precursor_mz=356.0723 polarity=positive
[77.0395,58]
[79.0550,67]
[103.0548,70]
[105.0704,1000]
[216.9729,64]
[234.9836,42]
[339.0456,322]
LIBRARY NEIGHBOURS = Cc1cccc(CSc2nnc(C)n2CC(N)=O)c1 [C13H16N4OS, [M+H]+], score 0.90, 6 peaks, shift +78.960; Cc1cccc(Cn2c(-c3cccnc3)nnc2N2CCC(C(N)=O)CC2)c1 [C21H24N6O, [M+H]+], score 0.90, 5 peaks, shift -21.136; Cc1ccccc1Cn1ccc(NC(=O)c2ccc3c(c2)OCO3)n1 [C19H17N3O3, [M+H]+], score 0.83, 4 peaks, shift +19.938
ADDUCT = [M+NH4]+
FORMULA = C16H15ClO4S
PRECURSOR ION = C16H19ClNO4S+
FRAGMENTS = 339.0456 C16H16ClO4S+; 234.9836 C8H8ClO4S+; 216.9729 C8H6ClO3S+; 105.0704 C8H9+; 103.0548 C8H7+; 79.0550 C6H7+; 77.0395 C6H5+
NEUTRAL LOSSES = H3N (ammonia from the adduct) to 339.0456
SMILES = O=S(=O)(CCc1ccccc1)c1cc2c(cc1Cl)OCCO2
INSTRUMENT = Bruker timsTOF Pro 2
COLLISION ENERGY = stepped 20/40/60 eV
CCS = 179.0
